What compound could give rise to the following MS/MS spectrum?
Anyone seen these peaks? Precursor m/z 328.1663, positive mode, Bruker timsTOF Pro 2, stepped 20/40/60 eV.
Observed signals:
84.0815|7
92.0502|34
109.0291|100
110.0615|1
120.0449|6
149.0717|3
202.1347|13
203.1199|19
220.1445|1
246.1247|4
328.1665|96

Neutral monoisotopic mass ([M+H]+): 328.1663 - 1.0073 = 327.1590 Da
Neutral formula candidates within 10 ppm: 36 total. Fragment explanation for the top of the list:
C18H21N3O3 +2.2 ppm, 100%
C13H22ClN7O +4.9 ppm, 100%
C12H22N7O2P +5.4 ppm, 100%
Tie-break: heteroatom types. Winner C18H21N3O3 (+2.2 ppm, RDBE 10); runner-up C13H22ClN7O needs more element kinds.
Given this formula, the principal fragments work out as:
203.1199 C12H15N2O+, loss of C6H7NO2
202.1347 C12H16N3+, loss of C6H6O3
109.0291 C6H5O2+, loss of C12H17N3O
92.0502 C6H6N+, loss of C12H16N2O3
84.0815 C5H10N+, loss of C13H12N2O3; tetrahydropyridinium (piperidine type)
Annotated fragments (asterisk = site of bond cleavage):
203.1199 *C1CCN(C(=O)c2cccc(C)n2)CC1
109.0291 *C(=O)c1ccoc1C
92.0502 *c1cccc(C)n1
84.0815 *C1CCN(*)CC1
Assigned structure Cc1cccc(C(=O)N2CCC(NC(=O)c3ccoc3C)CC2)n1; molecular formula C18H21N3O3.
